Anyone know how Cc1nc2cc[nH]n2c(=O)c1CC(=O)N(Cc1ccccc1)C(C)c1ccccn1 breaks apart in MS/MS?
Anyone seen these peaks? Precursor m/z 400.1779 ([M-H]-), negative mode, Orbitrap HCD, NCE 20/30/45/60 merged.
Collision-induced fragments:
strong (>30%): 188.0459 [C9H6N3O2-] 400.1777 [C23H22N5O2-] 160.0510 [C8H6N3O-] 148.0511 [C7H6N3O-]
medium (5-30%): 161.0588 [C8H7N3O-] 132.0449 [C8H6NO-]
weak (<5%): 90.0344 [C6H4N-] 65.0140 92.0500 [C6H6N-] 132.0564 [C7H6N3-] 131.0370
